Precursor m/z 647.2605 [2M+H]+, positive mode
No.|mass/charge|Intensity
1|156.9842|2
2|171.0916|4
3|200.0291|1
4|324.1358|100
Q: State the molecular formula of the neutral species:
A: C18H17N3O3
Q: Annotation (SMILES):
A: Cn1cc(-c2cccc(CNC(=O)c3cc(O)cc(O)c3)c2)cn1
Q: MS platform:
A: Bruker timsTOF Pro 2
Q: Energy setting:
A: 40 eV
Q: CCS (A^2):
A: 243.0
